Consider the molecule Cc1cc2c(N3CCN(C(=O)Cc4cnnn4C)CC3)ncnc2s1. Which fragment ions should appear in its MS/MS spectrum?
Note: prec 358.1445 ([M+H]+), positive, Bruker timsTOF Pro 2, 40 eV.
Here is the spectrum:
96.0447:80
124.0509:118
139.0867:55
149.0173:132
166.0444:49
192.0593:231
218.0750:1000
235.1016:232
